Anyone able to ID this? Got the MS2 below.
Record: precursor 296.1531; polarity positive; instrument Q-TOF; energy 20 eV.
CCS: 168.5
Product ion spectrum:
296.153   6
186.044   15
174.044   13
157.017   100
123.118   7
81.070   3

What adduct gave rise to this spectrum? [M+H]+. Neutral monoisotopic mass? 295.1451. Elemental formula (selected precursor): C15H23ClN3O+. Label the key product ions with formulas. 186.044 C7H9ClN3O+; 174.044 C6H9ClN3O+; 157.017 C6H6ClN2O+; 123.118 C9H15+; 81.070 C6H9+. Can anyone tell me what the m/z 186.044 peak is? C7H9ClN3O+. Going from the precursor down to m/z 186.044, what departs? C8H14. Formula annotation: C15H22ClN3O. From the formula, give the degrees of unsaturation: 6. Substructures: amide; pyrazole; aryl chloride. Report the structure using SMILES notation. Cc1c(Cl)c(C(=O)N2CC3(CCC3)C2C(C)C)nn1C. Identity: 2-(4-chloro-1,5-dimethyl-1H-pyrazole-3-carbonyl)-1-(propan-2-yl)-2-azaspiro[3.3]heptane.
